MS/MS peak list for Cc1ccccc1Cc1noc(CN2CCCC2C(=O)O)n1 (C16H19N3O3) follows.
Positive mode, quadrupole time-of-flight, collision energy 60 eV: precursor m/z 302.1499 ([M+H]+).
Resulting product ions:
mz;RelativeIntensity
68.049;39
70.065;999
82.066;22
83.073;71
100.076;964
105.070;26
128.071;132
